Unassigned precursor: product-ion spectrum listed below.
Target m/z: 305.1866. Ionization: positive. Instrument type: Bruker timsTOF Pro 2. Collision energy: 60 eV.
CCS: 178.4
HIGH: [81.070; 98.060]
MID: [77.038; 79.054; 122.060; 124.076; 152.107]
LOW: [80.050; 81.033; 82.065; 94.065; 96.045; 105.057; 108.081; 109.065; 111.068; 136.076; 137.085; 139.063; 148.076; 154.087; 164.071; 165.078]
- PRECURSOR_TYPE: [M+H]+
- Suggest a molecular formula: C17H24N2O3
- Which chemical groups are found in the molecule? amide, methoxy, aniline nitrogen, benzene ring
- Propose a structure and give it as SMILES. COc1cc(NCCNC(=O)C2CC=CCC2)cc(OC)c1
